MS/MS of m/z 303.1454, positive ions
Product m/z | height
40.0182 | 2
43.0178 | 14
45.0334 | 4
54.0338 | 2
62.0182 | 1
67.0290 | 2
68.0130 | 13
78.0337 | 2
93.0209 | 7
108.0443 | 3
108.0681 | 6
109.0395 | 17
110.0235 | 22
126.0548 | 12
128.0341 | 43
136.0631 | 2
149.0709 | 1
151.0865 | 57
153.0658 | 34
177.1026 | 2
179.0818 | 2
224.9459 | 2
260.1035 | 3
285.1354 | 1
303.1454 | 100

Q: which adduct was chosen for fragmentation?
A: [M+H]+
Q: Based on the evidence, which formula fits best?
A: C15H18N4O3
Q: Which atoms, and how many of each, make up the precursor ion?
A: C15H19N4O3+
Q: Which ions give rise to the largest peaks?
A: 153.0658 C7H9N2O2+; 151.0865 C8H11N2O+; 110.0235 C5H4NO2+; 109.0395 C5H5N2O+; 108.0681 C6H8N2+; 108.0443 C6H6NO+; 93.0209 C5H3NO+; 68.0130 C3H2NO+
Q: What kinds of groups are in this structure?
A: amide, methoxy, pyridine, piperazine
Q: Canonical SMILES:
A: COc1ccnc(N2CCN(C(=O)c3ncoc3C)CC2)c1
Q: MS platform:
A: Orbitrap ID-X, MSn scans merged into one pseudo-MS2
Q: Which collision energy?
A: NCE 20/40/45/60 merged
